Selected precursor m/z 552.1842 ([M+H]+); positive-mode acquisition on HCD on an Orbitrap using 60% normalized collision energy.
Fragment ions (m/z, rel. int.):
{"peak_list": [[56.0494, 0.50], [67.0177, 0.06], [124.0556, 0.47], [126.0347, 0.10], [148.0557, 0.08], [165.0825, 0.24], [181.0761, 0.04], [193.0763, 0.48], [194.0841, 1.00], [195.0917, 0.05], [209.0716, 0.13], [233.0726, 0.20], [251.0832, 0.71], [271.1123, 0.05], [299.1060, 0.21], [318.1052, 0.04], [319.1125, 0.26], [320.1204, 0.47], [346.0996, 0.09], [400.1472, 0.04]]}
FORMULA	C31H23F2N5O3
GROUPS	amide; benzene ring; pyridine; pyrazole; aryl fluoride
SMILES	Cc1c(C(=O)Nc2ccc(Oc3ccnc4[nH]cc(-c5ccccc5)c34)c(F)c2)c(=O)n(-c2ccc(F)cc2)n1C
